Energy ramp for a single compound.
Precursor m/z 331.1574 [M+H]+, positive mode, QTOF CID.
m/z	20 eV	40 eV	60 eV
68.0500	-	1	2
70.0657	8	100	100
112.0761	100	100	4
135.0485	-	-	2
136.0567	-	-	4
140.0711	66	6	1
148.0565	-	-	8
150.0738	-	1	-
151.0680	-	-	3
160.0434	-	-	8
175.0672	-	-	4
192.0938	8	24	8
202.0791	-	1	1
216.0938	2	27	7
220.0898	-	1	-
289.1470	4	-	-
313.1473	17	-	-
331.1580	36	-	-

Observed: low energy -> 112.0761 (C6H10NO+) base peak; high energy -> 70.0657 (C4H8N+) base peak.
Question: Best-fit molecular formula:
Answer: C17H19FN4O2
Question: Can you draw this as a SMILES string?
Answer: CC(=O)N1CCCC1C(=O)Nc1cc(C)n(-c2cccc(F)c2)n1
